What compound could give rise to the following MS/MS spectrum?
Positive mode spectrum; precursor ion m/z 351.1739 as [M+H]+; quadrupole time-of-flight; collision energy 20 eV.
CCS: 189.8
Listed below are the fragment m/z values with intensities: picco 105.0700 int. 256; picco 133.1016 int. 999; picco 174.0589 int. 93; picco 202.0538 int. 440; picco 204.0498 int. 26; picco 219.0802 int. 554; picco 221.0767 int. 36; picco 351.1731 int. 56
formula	C18H26N2O3S
smiles	Cc1ccc(C(CC)NC(=O)CSCC(=O)N2CCOCC2)cc1
